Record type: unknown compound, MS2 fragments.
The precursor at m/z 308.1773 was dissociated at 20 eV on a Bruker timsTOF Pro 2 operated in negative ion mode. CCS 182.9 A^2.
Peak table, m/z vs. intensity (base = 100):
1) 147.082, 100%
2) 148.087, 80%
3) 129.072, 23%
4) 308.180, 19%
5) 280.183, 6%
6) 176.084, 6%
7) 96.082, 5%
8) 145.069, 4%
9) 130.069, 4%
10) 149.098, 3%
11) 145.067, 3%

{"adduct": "[M-H]-", "neutral_mass": "309.1841", "precursor_ion": "C19H22N3O-", "fragments": "280.183 C18H22N3-; 148.087 C8H10N3-; 147.082 C10H11O-; 130.069 C9H8N-; 129.072 C10H9-", "neutral_losses": "CO (carbon monoxide) to 280.183", "formula": "C19H23N3O", "rdbe": "10", "groups": "alcohol, aniline nitrogen, benzene ring, pyrimidine", "smiles": "c1(C2(CNc3cc(C)nc(C4CC4)n3)CC(O)C2)ccccc1"}
